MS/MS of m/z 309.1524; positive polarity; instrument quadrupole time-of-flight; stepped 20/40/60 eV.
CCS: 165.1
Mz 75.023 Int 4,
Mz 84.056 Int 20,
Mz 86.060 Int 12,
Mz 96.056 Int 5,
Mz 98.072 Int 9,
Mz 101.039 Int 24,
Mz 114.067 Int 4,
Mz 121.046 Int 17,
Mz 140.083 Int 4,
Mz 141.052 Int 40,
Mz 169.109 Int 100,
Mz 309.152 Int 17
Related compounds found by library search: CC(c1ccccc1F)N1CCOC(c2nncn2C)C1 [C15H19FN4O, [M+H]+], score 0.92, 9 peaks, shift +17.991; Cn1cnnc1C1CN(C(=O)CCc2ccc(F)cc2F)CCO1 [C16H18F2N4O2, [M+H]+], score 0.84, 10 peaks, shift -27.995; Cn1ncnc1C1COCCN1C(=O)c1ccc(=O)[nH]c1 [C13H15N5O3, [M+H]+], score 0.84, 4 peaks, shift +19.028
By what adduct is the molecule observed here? [M+H]+
Predicted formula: C15H18F2N4O
Can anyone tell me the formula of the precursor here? C15H19F2N4O+
Assign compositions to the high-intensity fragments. 169.109 C7H13N4O+; 141.052 C8H7F2+; 140.083 C6H10N3O+; 114.067 C4H8N3O+; 98.072 C4H8N3+; 86.060 C4H8NO+; 84.056 C3H6N3+; 75.023 C6H3+
RDB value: 8
Any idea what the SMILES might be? CC(c1ccc(F)cc1F)N1CCOC(c2nncn2C)C1
